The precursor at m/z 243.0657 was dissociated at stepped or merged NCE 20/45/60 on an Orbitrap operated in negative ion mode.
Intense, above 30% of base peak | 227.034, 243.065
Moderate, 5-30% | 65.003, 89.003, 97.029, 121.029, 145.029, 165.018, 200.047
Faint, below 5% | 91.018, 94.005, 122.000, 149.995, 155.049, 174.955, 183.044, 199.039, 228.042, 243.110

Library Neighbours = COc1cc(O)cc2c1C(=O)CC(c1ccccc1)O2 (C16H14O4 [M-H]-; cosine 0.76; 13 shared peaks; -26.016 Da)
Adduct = [M-H]-
Formula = C14H12O4
Fragments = 228.042 C13H8O4-, 227.034 C13H7O4-, 200.047 C12H8O3-, 165.018 C8H5O4-, 149.995 C7H2O4-, 121.029 C7H5O2-, 97.029 C5H5O2-, 89.003 C6HO-
Class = Benzene and substituted derivatives
Smiles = COc1cc(O)c(C(=O)c2ccccc2)c(O)c1
Name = Cotoin
Reported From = Garcinia virgata
